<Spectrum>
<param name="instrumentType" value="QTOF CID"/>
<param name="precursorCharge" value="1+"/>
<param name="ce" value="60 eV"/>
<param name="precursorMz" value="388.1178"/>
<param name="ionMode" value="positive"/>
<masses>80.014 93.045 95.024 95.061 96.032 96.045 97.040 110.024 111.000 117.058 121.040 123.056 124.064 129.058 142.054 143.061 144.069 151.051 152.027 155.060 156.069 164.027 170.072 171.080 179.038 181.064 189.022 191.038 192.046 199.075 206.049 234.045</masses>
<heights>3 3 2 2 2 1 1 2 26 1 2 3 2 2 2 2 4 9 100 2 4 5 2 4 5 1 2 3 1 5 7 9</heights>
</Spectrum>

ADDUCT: [M+H]+
NEUTRAL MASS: 387.1098
PRECURSOR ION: C18H19ClN5O3+
FRAGMENTS: 234.045 C11H9ClN3O+; 206.049 C10H9ClN3+; 179.038 C9H8ClN2+; 156.069 C10H8N2+; 111.000 C6H4Cl+
FORMULA: C18H18ClN5O3
RDBE: 12
GROUPS: amide; methoxy; benzene ring; pyrazole; aryl chloride
SMILES: COCCn1nc(C(=O)Nc2cnn(-c3cccc(Cl)c3)c2C)ccc1=O
